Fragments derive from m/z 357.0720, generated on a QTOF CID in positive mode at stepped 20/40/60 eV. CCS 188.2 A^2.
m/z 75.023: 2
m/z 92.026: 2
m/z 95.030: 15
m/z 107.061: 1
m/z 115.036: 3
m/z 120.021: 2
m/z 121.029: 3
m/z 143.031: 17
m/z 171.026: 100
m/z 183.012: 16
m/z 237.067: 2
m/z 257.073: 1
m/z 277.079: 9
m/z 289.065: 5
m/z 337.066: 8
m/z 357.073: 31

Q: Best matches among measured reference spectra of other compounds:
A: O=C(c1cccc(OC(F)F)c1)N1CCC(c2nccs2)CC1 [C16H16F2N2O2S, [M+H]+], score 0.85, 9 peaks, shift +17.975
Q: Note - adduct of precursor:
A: [M+H]+
Q: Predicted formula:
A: C15H14F2N2O4S
Q: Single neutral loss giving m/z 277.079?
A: CH4O2S
Q: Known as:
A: 3-(difluoromethoxy)-N-(4-methanesulfonamidophenyl)benzamide
Q: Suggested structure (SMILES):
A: c1c(OC(F)F)cccc1C(=O)Nc1ccc(NS(C)(=O)=O)cc1
